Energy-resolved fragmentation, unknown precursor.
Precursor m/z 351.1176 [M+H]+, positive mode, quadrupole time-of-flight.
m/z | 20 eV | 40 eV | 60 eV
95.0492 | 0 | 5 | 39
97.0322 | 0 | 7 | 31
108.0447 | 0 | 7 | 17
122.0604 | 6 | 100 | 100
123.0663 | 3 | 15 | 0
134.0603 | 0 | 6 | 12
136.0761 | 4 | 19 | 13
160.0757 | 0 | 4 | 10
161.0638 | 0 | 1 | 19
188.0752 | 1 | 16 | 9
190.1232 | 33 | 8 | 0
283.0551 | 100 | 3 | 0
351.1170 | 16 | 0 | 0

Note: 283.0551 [C12H12FN2O3S+] is the top peak at low CE, replaced by 122.0604 [C7H8NO+] once the energy is high.
1. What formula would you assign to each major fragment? 283.0551 C12H12FN2O3S+; 190.1232 C12H16NO+; 160.0757 C10H10NO+; 122.0604 C7H8NO+; 95.0492 C6H7O+
2. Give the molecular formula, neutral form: C17H19FN2O3S
3. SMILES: COc1ccc(N(C(C)C2CC2)S(=O)(=O)c2cncc(F)c2)cc1
4. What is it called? N-(1-cyclopropylethyl)-5-fluoro-N-(4-methoxyphenyl)pyridine-3-sulfonamide
